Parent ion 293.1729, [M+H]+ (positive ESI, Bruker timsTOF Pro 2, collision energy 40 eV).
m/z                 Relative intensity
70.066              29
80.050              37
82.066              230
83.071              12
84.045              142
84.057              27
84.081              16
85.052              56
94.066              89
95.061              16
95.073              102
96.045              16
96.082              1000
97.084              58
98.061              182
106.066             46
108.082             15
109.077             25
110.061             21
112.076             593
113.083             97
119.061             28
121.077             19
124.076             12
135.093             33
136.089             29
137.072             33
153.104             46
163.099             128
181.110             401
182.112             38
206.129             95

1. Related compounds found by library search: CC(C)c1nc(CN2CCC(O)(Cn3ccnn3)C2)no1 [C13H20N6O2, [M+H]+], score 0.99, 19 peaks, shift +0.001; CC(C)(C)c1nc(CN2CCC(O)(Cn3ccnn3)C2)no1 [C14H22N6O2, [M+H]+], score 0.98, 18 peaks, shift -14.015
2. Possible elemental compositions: C10H21FN6O3 (-1.0 ppm), C13H20N6O2 (+2.9 ppm), C12H24N2O6 (+7.5 ppm), C8H18F2N10 (-9.5 ppm); 17 CHNOPSFCl formulas within 10 ppm
3. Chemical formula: C13H20N6O2
4. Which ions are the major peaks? 181.110 C8H13N4O+, 163.099 C8H11N4+, 112.076 C6H10NO+, 98.061 C5H8NO+, 96.082 C6H10N+, 95.073 C6H9N+, 84.045 C4H6NO+, 82.066 C5H8N+
5. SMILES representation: CCCc1nc(CN2CCC(O)(Cn3ccnn3)C2)no1
